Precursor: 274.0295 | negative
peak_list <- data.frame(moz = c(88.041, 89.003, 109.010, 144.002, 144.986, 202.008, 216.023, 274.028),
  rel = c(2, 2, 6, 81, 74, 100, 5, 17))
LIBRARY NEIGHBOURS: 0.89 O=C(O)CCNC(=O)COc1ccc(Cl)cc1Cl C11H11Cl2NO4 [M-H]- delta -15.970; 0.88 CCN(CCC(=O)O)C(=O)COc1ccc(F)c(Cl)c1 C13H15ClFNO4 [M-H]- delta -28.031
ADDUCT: [M-H]-
FORMULA: C11H11ClFNO4
FRAGMENTS: 216.023 C9H8ClFNO2-, 202.008 C8H6ClFNO2-, 144.986 C6H3ClFO-, 109.010 C6H2FO-
GROUPS: carboxylic acid; amide; benzene ring; aryl fluoride; aryl chloride
SMILES: O=C(O)CCNC(=O)COc1ccc(F)c(Cl)c1
NAME: 3-[2-(3-chloro-4-fluorophenoxy)acetamido]propanoic acid
INSTRUMENT: Bruker timsTOF Pro 2
COLLISION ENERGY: stepped 20/40/60 eV
CCS: 160.7
